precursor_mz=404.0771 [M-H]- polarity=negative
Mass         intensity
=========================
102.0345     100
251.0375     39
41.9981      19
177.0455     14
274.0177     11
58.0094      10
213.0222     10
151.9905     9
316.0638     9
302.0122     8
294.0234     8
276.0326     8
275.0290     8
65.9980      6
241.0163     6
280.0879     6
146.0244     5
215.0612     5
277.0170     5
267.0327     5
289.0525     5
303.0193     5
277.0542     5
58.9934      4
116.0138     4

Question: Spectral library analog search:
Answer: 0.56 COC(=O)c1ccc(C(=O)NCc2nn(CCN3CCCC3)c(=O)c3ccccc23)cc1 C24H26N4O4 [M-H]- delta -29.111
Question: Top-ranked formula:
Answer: C20H15ClF3N3O
Question: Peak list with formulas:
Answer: 274.0177 C16H5ClN3-, 251.0375 C15H8ClN2-, 177.0455 C12H5N2-, 102.0345 C7H4N-, 41.9981 CNO-
Question: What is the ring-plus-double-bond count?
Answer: 13
Question: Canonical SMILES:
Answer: N#Cc1ccc(C2(C3CC3)c3cc(Cl)ccc3NC(=O)N2CC(F)(F)F)cc1
Question: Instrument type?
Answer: Orbitrap ID-X
Question: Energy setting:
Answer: NCE 60
